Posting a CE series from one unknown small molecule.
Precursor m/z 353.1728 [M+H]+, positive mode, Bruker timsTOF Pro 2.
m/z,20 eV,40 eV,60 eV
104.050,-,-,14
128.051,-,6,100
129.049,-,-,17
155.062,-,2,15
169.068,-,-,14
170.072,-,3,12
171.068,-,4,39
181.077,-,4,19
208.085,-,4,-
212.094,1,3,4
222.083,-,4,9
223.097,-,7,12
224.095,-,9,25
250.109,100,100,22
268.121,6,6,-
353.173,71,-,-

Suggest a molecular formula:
C18H20N6O2
Compound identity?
1-{5-phenyl-[1,2,4]triazolo[1,5-a]pyrimidin-7-yl}azetidin-3-yl N-(propan-2-yl)carbamate
Write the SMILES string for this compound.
CC(C)NC(=O)OC1CN(c2cc(-c3ccccc3)nc3ncnn23)C1
